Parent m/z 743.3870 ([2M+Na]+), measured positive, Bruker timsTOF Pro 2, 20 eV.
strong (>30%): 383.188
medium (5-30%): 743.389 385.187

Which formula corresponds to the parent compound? C19H28N4OS. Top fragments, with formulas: 383.188 C19H28N4NaOS+.
